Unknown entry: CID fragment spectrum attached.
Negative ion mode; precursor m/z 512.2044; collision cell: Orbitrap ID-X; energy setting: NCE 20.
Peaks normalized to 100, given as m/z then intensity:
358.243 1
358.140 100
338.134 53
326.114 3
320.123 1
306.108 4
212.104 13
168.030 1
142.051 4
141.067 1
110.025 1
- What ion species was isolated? [M+HCOO]-
- Predicted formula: C22H30FN3O7
- Write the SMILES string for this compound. COC(=O)CC(NC(=O)C(C)NC(=O)C(NC(=O)OCc1ccccc1)C(C)C)C(=O)CF
